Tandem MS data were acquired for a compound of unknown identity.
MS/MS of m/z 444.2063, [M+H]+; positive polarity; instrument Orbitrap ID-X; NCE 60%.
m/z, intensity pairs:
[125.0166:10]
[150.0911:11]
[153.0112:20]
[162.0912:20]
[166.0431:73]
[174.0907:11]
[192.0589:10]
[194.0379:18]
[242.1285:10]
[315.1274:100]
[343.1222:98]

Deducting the [M+H]+ adduct from the precursor gives 444.2063 - 1.0073 = 443.1990 Da.
My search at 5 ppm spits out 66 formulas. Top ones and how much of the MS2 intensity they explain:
C22H29N5O3S -0.2 ppm, 100%
C20H31FN3O5P +1.1 ppm, 100%
C16H30N9O2PS +2.1 ppm, 100%
Tied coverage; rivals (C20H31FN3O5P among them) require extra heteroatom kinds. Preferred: C22H29N5O3S, -0.2 ppm, RDBE 11.
Main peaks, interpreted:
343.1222 C17H19N4O2S+, loss of C5H11NO
315.1274 C16H19N4OS+, loss of C6H11NO2
194.0379 C8H8N3OS+, loss of C14H22N2O2
192.0589 C9H10N3S+, loss of C13H20N2O3
174.0907 C11H12NO+, loss of C11H18N4O2S
166.0431 C7H8N3S+, loss of C15H22N2O3
162.0912 C10H12NO+, loss of C12H18N4O2S
153.0112 C6H5N2OS+, loss of C16H25N3O2
150.0911 C9H12NO+, loss of C13H18N4O2S
Taken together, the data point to 2-({6-[4-(3-METHOXYPHENYL)PIPERAZIN-1-YL]PYRIMIDIN-4-YL}SULFANYL)-N-[(OXOLAN-2-YL)METHYL]ACETAMIDE (C22H29N5O3S; COc1cccc(N2CCN(c3cc(SCC(=O)NCC4CCCO4)ncn3)CC2)c1).
